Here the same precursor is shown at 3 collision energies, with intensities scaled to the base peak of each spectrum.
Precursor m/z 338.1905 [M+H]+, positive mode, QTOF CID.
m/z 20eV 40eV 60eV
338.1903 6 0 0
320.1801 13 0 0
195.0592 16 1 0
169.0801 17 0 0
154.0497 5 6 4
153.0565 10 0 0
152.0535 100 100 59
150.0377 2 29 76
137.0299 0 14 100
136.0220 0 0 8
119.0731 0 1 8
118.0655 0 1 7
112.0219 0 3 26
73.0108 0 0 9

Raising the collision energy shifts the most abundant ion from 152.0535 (C8H10NS+) to 137.0299 (C7H7NS+).
- Formula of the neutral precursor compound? C17H27N3O2S
- Which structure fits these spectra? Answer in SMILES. C1CCCCC(O)(CNC(=O)NC(c2ncc(C)s2)C2CC2)C1
- State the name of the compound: 3-[cyclopropyl(5-methyl-1,3-thiazol-2-yl)methyl]-1-[(1-hydroxycycloheptyl)methyl]urea
